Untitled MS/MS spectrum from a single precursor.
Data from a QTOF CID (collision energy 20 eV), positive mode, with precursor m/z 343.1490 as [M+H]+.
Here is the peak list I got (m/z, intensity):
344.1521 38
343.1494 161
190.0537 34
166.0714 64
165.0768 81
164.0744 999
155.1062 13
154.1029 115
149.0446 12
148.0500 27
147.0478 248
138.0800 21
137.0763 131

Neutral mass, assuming [M+H]+: 343.1490 - 1.0073 = 342.1417 Da.
Of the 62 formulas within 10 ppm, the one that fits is C16H23FN2O3S (+1.1 ppm, RDBE 6).
Annotated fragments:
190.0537 C7H12NO3S+, loss of C9H12FN
164.0744 C6H14NO2S+, loss of C10H10FNO
154.1029 C9H13FN+, loss of C7H11NO3S
147.0478 C6H11O2S+, loss of C10H13FN2O
137.0763 C9H10F+, loss of C7H14N2O3S
Likely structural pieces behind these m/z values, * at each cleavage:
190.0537 *C(=O)NCC1CCS(=O)(=O)CC1
164.0744 *NCC1CCS(=O)(=O)CC1
154.1029 *NCCc1ccc(F)cc1C
147.0478 *CC1CCS(=O)(=O)CC1
Record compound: 1-[(1,1-dioxo-1lambda6-thian-4-yl)methyl]-3-[2-(4-fluoro-2-methylphenyl)ethyl]urea [C16H23FN2O3S] Cc1cc(F)ccc1CCNC(=O)NCC1CCS(=O)(=O)CC1
